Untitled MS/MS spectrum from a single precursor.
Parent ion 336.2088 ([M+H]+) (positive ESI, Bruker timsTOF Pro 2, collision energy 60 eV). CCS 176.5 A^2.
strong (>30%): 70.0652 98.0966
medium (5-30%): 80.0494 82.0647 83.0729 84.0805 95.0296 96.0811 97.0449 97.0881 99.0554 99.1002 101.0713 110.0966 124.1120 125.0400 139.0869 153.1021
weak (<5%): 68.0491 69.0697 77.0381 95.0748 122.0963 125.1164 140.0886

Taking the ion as [M+H]+, the neutral mass is 336.2088 - 1.0073 = 335.2015 Da.
21 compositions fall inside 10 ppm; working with C18H26FN3O2 (+1.8 ppm; RDBE 7).
Explained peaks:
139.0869 C7H11N2O+, loss of C11H16FNO
125.0400 C7H6FO+, loss of C11H21N3O
124.1120 C8H14N+, loss of C10H13FN2O2
110.0966 C7H12N+, loss of C11H15FN2O2
98.0966 C6H12N+, loss of C12H15FN2O2
96.0811 C6H10N+, loss of C12H17FN2O2
82.0647 C5H8N+, loss of C13H19FN2O2
80.0494 C5H6N+, loss of C13H21FN2O2
70.0652 C4H8N+, loss of C14H19FN2O2
Substructure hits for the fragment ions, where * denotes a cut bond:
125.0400 *COc1ccc(F)cc1
124.1120 *CCCN1CCC(*)CC1
110.0966 *CCN1CCC(*)CC1
98.0966 *CN1CCC(*)CC1
The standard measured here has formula C18H26FN3O2 and structure C1(N2CCN(C)C2=O)CCN(CCCOc2ccc(F)cc2)CC1.
